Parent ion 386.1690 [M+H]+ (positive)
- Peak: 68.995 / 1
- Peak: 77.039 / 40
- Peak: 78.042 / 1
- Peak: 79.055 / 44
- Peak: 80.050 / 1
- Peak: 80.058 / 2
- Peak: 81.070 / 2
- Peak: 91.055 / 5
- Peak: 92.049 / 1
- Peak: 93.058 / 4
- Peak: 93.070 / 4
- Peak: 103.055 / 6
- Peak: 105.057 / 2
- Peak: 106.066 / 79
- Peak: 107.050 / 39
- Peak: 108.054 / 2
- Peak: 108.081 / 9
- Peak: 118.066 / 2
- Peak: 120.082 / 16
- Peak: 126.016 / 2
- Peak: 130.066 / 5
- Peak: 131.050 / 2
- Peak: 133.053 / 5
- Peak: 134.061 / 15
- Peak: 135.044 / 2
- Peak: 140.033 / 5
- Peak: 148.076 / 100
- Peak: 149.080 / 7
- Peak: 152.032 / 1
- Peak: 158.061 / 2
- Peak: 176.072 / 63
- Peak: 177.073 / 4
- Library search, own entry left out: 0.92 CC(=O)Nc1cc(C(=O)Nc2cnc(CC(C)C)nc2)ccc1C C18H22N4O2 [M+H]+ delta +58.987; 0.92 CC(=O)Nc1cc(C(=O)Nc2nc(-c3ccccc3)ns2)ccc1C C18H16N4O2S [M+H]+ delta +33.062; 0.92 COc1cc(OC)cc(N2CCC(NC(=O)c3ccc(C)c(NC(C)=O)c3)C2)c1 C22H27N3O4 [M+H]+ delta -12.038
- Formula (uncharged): C18H22F3N3O3
- Peak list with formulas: 130.066 C6H9FNO+, 108.081 C7H10N+, 103.055 C8H7+, 79.055 C6H7+, 77.039 C6H5+
- Do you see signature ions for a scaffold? 77.039 = phenyl
- Groups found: amide; benzene ring; piperidine; trifluoromethyl
- What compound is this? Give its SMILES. CC(=O)Nc1cc(C(=O)NCC2CCN(C(=O)C(F)(F)F)CC2)ccc1C
- Which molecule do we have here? 3-acetamido-4-methyl-N-{[1-(2,2,2-trifluoroacetyl)piperidin-4-yl]methyl}benzamide
- Instrument: Bruker timsTOF Pro 2
- Which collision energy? 60 eV
- CCS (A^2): 178.1
